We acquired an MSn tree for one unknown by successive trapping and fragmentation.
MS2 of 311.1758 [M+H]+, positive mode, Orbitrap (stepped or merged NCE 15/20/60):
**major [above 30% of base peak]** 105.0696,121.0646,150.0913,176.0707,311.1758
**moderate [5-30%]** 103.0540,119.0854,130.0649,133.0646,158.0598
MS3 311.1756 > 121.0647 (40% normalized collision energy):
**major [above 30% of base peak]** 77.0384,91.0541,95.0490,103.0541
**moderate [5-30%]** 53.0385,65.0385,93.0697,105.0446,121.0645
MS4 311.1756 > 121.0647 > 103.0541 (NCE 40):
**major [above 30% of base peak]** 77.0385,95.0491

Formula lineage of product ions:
C19H23N2O2+ -(C11H14N2O)-> C8H9O+ -(H2O)-> C8H7+
State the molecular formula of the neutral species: C19H22N2O2. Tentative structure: c1cc2c(cc1O)CN(C(=O)NCCc1cccc(C)c1)CC2.
